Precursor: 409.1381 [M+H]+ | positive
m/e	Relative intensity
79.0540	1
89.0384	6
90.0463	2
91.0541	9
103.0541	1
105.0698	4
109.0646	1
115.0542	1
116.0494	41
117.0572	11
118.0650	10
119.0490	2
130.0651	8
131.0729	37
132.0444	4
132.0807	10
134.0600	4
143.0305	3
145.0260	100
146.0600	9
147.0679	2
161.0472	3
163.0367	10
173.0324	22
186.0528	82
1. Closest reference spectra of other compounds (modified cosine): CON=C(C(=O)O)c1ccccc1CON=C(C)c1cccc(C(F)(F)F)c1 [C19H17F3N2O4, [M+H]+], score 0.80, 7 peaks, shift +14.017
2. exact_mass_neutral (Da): 408.1297
3. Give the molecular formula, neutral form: C20H19F3N2O4
4. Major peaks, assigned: 186.0528 C9H7F3N+, 145.0260 C7H4F3+, 116.0494 C8H6N+
5. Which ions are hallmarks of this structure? 91.0541 = benzyl/tropylium
6. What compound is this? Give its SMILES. CON=C(C(=O)OC)c1ccccc1CON=C(C)c1cccc(C(F)(F)F)c1
7. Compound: Trifloxystrobin
8. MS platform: Orbitrap ID-X
9. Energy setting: 60% (normalized)
